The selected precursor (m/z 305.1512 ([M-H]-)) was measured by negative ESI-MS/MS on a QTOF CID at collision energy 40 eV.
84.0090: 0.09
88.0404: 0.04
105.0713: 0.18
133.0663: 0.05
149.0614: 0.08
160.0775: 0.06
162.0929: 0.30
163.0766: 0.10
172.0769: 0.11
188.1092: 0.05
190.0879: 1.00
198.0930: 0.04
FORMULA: C16H22N2O4
FRAGMENTS: 190.0879 C11H12NO2-, 188.1092 C12H14NO-, 172.0769 C11H10NO-, 162.0929 C10H12NO-, 160.0775 C10H10NO-, 133.0663 C9H9O-, 105.0713 C8H9-, 84.0090 C3H2NO2-
GROUPS: carboxylic acid, amide, alcohol, tertiary amine, benzene ring, pyrrolidine
SMILES: Cc1ccc(C(=O)N2CC(O)C(N(C)CC(=O)O)C2)cc1C
